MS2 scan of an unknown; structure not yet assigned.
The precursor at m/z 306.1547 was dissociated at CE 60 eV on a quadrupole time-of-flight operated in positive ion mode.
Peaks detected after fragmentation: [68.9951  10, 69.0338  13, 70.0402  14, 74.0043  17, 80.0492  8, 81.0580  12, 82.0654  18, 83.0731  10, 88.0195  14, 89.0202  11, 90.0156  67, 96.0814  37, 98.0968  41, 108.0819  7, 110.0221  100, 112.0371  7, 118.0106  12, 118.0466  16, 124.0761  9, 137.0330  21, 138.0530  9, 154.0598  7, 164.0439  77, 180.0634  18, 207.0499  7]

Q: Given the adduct [M+H]+, what is the neutral mass? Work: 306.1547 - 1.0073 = 305.1474 Da.
Exam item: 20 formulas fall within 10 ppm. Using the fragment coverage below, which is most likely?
C12H18F3N5O +3.5 ppm, 100%
C14H19N5O3 -4.5 ppm, 98%
C15H17F2N5 +7.3 ppm, 74%
C11H20FN5O4 -8.2 ppm, 74%
Second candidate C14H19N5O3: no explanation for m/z 68.9951. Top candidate C12H18F3N5O: CF3+.
Looks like C12H18F3N5O is the answer: fragments fit, +3.5 ppm, RDBE 5.
Can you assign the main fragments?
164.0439 C5H5F3N3+, loss of C7H14N2O
110.0221 C3H3F3N+, loss of C9H16N4O
98.0968 C6H12N+, loss of C6H7F3N4O
96.0814 C6H10N+, loss of C6H9F3N4O
90.0156 C3H2F2N+, loss of C9H17FN4O
Suggested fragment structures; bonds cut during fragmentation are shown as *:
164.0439 *CC(n1cncn1)C(F)(F)F
110.0221 *NCC(*)C(F)(F)F
98.0968 *C1CCN(C)C1C
96.0814 *C1CCN(C)C1C
The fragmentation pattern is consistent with CC1C(C(=O)NCC(n2cncn2)C(F)(F)F)CCN1C, formula C12H18F3N5O.
